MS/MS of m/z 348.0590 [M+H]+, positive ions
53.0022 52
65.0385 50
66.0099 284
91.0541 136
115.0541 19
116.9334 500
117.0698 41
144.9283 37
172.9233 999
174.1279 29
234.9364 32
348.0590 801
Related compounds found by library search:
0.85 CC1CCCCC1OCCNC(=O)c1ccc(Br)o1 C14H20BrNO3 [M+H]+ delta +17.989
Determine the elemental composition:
C17H18BrNO2
Composition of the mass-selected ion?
C17H19BrNO2+
Fragmentation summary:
172.9233 C5H2BrO2+, 116.9334 C3H2Br+, 91.0541 C7H7+, 66.0099 C4H2O+, 53.0022 C3HO+
SMILES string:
C1CN(C(=O)c2ccc(Br)o2)CCC1Cc1ccccc1
Library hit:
4-benzyl-1-(5-bromo-2-furoyl)piperidine
Instrument:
Orbitrap ID-X, MSn scans merged into one pseudo-MS2
CE:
NCE 20/40/45/60 merged
